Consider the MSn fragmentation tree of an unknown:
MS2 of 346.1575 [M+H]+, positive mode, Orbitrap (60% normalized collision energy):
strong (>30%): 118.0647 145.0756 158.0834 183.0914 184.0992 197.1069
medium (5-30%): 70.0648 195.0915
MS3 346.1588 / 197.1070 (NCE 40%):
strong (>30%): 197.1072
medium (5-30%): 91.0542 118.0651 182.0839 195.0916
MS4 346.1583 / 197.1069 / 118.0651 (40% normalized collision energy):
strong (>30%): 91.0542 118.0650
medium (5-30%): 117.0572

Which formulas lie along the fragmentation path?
C18H24N3O2S+, minus C5H11NO2S gives C13H13N2+
FORMULA	C18H23N3O2S
SMILES	O=S(=O)(CCC1CC1)N1CCCC1c1ncc(-c2ccccc2)[nH]1
